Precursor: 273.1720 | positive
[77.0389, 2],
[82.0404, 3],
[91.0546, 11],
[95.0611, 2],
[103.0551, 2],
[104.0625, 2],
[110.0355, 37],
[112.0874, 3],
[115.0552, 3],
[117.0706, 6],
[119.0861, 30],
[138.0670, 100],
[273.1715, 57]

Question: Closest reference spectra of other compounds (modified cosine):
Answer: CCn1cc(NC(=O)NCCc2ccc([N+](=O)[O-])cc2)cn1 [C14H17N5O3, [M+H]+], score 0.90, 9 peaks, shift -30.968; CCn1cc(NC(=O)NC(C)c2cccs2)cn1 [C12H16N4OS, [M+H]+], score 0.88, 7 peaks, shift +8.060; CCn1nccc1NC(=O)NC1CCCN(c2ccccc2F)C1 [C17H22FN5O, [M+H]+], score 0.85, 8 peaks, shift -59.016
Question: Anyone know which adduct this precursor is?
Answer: [M+H]+
Question: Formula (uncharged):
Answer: C15H20N4O
Question: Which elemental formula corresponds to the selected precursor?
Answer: C15H21N4O+
Question: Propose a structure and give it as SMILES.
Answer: CCc1ccccc1CNC(=O)Nc1cnn(CC)c1
Question: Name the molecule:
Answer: 3-(1-ethyl-1H-pyrazol-4-yl)-1-[(2-ethylphenyl)methyl]urea
Question: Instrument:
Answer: Bruker timsTOF Pro 2
Question: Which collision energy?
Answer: 20/40/60 eV combined
Question: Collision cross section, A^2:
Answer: 172.6
